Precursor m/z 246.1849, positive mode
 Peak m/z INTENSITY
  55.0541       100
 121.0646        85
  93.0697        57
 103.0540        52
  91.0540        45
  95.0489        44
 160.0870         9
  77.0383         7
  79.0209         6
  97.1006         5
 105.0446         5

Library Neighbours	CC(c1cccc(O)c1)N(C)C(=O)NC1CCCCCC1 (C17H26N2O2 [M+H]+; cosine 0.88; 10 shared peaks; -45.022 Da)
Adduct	[M+H-H2O]+
Formula	C16H25NO2
Fragments	121.0646 C8H9O+; 93.0697 C7H9+; 55.0541 C4H7+
Diagnostic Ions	91.0540 = benzyl/tropylium, 77.0383 = phenyl
Class	Benzenoids > Phenol ethers
Smiles	C1(COc2cccc(C(O)CCN)c2)CCCCC1
Name	Emixustat
Instrument	Orbitrap ID-X
Collision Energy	NCE 60%
